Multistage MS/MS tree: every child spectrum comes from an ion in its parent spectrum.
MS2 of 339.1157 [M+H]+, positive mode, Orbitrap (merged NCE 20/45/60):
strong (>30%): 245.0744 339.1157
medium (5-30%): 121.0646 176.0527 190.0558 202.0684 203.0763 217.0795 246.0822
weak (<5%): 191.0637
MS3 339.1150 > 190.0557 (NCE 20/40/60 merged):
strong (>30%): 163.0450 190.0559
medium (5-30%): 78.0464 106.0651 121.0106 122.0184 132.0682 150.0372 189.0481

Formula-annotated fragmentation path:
C19H19N2O2S+ -(C9H9O2)-> C10H10N2S+
1. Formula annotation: C19H18N2O2S
2. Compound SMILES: Cc1nc(-c2ccc(NC(=O)C(C)Oc3ccccc3)cc2)cs1
